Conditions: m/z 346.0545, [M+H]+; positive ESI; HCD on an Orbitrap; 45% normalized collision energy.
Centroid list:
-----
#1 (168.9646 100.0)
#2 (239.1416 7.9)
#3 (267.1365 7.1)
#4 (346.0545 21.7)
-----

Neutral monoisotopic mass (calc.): 345.0477
Elemental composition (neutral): C16H16BrN3O
Fragmentation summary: 267.1365 C16H17N3O+; 239.1416 C15H17N3+; 168.9646 C7H6Br+
Loss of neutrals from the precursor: Br (a bromine radical) to 267.1365
Give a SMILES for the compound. Cc1nc(C)c2c(n1)N(Cc1ccc(Br)cc1)C(=O)CC2
